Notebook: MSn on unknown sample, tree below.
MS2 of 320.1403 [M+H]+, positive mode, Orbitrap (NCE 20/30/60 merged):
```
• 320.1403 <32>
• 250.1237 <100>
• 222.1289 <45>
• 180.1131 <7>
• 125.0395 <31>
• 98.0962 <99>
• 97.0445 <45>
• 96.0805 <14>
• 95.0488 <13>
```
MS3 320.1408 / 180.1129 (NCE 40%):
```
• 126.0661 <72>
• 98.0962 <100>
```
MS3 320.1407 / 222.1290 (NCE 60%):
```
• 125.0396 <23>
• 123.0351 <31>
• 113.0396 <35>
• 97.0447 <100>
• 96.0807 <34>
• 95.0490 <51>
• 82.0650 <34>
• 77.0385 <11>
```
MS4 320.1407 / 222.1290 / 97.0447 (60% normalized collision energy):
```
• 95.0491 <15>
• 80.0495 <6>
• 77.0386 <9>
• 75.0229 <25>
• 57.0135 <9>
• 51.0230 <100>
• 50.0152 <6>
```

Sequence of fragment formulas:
C16H19FN3O3+, minus C7H5FO2 gives C9H14N3O+
C16H19FN3O3+, minus C3H2N2O2 gives C13H17FNO+, minus C7H11NO gives C6H6F+
FORMULA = C16H18FN3O3
SMILES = O=C(COc1ccccc1F)N1CCCCCC1c1ncon1
